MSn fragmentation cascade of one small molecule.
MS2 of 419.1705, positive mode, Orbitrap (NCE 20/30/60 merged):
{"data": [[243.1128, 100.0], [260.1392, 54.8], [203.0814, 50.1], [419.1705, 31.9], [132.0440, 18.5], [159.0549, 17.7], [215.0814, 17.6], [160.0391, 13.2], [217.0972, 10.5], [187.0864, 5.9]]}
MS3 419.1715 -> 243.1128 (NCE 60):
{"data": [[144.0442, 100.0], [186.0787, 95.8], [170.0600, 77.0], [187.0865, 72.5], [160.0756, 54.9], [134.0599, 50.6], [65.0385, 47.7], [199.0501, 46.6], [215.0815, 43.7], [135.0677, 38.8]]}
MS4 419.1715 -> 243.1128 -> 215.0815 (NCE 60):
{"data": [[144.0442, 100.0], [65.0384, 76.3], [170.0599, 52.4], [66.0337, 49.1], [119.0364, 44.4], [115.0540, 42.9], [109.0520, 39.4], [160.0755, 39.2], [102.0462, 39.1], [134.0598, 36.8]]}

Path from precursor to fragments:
C23H23N4O4+ -(C9H8N2O2)-> C14H15N2O2+ -(C2H4)-> C12H11N2O2+
adduct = [M+H]+
formula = C23H22N4O4
smiles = CCOc1ccc(-c2ccc(=O)n(CCNC(=O)Cc3noc4ccccc34)n2)cc1
